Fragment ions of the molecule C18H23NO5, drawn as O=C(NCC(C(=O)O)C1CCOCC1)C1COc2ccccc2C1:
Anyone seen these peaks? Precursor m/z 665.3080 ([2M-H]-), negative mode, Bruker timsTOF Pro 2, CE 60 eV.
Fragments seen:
332.1498|100 = C18H22NO5-; 176.0715|89 = C10H10NO2-; 133.0654|48 = C9H9O-; 172.0976|26 = C8H14NO3-; 146.0608|10 = C9H8NO-; 158.0608|7 = C10H8NO-; 155.0709|6 = C8H11O3-; 143.0708|3 = C7H11O3-
Collision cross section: 251.6
